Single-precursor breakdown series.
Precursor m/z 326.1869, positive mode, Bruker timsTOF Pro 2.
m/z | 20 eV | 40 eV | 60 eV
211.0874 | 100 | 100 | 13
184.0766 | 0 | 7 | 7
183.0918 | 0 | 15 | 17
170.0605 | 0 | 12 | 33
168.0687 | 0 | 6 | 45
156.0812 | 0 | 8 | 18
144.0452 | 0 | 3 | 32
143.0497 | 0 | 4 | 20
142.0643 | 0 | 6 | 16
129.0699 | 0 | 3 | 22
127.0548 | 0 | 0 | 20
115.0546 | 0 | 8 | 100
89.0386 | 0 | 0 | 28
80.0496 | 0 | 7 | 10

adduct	[M+H]+
fragments	211.0874 C13H11N2O+; 183.0918 C12H11N2+; 168.0687 C11H8N2+; 89.0386 C7H5+; 80.0496 C5H6N+
formula	C19H23N3O2
name	(1s,3s)-N-{[3-(1-benzofuran-2-yl)-1-methyl-1H-pyrazol-4-yl]methyl}-3-methoxy-N-methylcyclobutan-1-amine
smiles	COC1CC(N(C)Cc2cn(C)nc2-c2cc3ccccc3o2)C1
